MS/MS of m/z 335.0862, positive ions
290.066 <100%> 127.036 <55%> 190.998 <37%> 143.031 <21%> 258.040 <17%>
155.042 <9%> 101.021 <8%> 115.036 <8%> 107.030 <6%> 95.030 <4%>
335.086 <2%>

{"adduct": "[M+H]+", "formula": "C13H16F2N2O4S", "fragments": "290.066 C12H14F2NO3S+, 258.040 C11H10F2NO2S+, 190.998 C7H5F2O2S+, 127.036 C7H5F2+, 115.036 C6H5F2+", "neutral_losses": "CH3NO (formamide (or NH3 + CO)) to 290.066", "smiles": "COC1CC(C(N)=O)N(S(=O)(=O)c2cc(F)c(C)cc2F)C1", "instrument": "Bruker timsTOF Pro 2", "collision_energy": "20/40/60 eV combined", "ccs": "167.7"}
